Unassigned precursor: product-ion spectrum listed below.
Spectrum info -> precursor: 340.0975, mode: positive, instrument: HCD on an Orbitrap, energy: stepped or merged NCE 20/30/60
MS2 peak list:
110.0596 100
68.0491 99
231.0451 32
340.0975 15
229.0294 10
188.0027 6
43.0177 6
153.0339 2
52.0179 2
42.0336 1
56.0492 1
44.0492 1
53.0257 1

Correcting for [M+H]+, the parent compound comes out at 340.0975 - 1.0073 = 339.0902 Da.
Mass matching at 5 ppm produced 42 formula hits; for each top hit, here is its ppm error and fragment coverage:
C15H13N7OS 0.0 ppm, 100%
C9H12F3N7O4 -0.2 ppm, 100%
C16H19Cl2N3O -0.9 ppm, 99%
C12H11F2N7O3 +3.2 ppm, 100%
Fragment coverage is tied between C16H19Cl2N3O and C15H13N7OS; the assignment is C16H19Cl2N3O (-0.9 ppm, RDBE 8).
Observed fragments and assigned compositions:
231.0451 C10H13Cl2N2+, loss of C6H7NO
229.0294 C10H11Cl2N2+, loss of C6H9NO
188.0027 C8H8Cl2N+, loss of C8H12N2O
110.0596 C6H8NO+, loss of C10H12Cl2N2
68.0491 C4H6N+, loss of C12H14Cl2N2O
Best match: Cc1noc(C)c1CN1CCN(c2cccc(Cl)c2Cl)CC1 [C16H19Cl2N3O]
